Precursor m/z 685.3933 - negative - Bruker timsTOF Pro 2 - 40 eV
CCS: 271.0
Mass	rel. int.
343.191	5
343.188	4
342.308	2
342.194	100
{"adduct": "[2M-H]-", "formula": "C18H25N5O2"}
